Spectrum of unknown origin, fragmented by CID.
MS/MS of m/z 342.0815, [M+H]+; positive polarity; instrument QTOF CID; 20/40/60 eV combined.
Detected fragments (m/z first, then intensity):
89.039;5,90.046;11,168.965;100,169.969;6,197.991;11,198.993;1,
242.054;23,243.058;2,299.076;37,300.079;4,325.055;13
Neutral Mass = 341.0739
Precursor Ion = C14H21BrN3O2+
Fragments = 299.076 C13H20BrN2O+, 242.054 C11H17BrN+, 168.965 C7H6Br+
Neutral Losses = CHNO (isocyanic acid) to 299.076
Formula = C14H20BrN3O2
Rdbe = 6
Groups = amide, urea, benzene ring, aryl bromide
Smiles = CC(C)CN(Cc1ccccc1Br)C(=O)CNC(N)=O
